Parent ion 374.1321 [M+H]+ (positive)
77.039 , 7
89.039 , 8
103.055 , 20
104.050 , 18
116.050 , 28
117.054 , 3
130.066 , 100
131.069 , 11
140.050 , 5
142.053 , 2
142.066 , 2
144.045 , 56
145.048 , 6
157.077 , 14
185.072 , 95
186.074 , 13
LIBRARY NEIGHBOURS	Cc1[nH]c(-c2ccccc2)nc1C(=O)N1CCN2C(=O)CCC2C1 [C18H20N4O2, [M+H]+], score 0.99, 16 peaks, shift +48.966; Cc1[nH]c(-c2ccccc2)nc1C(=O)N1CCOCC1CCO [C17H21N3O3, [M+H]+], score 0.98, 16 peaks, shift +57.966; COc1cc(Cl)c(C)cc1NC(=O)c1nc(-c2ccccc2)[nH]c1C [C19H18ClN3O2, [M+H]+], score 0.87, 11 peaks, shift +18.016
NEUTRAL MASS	373.1238
CANDIDATE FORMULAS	C12H24ClN3O8 (-1.0 ppm), C19H17F2N3O3 (+2.7 ppm), C10H22F2N7O2PS (-3.5 ppm), C13H19N5O8 (+3.9 ppm), C10H20F5N3O6 (-6.4 ppm); 103 CHNOPSFCl formulas within 10 ppm
FORMULA	C19H17F2N3O3
PRECURSOR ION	C19H18F2N3O3+
FRAGMENTS	104.050 C7H6N+; 89.039 C7H5+; 77.039 C6H5+
DIAGNOSTIC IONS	77.039 = phenyl
NAME	N-[3-(difluoromethoxy)-4-methoxyphenyl]-5-methyl-2-phenyl-1H-imidazole-4-carboxamide
SMILES	COc1ccc(NC(=O)c2nc(-c3ccccc3)[nH]c2C)cc1OC(F)F
INSTRUMENT	Bruker timsTOF Pro 2
COLLISION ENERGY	60 eV
CCS	185.1
